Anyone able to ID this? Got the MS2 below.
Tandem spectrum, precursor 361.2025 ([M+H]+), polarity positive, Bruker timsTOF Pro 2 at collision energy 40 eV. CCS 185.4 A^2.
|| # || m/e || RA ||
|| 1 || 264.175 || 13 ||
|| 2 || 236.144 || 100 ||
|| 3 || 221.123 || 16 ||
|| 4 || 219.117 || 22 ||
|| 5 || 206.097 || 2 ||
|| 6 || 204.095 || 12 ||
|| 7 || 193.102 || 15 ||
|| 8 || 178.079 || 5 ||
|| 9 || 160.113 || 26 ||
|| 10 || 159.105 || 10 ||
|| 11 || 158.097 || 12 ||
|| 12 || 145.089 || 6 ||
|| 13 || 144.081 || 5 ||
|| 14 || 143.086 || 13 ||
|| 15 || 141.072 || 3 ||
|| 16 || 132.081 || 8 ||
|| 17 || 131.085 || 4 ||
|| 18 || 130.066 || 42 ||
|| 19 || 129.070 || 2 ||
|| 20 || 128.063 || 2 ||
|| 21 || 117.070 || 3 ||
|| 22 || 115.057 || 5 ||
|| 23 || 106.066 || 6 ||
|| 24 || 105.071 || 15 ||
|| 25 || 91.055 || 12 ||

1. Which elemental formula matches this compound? C22H24N4O
2. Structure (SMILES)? CC1C(c2ccccc2)c2ccccc2CCN1C(=O)C(C)n1cncn1
3. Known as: 1-(2-methyl-1-phenyl-2,3,4,5-tetrahydro-1H-3-benzazepin-3-yl)-2-(1H-1,2,4-triazol-1-yl)propan-1-one
